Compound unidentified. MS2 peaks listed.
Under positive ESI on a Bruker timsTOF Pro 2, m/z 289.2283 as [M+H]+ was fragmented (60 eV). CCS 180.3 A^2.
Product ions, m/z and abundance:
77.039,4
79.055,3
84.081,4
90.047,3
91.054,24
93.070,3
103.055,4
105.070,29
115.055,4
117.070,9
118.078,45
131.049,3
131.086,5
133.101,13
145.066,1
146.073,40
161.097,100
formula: C18H28N2O
smiles: CC(C)(C)c1ccc(C(=O)NCCCN2CCCC2)cc1
